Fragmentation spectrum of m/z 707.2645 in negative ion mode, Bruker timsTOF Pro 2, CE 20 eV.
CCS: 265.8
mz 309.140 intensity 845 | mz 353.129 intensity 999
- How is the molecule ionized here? [2M-H]-
- Provide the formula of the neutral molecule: C15H22N4O4S
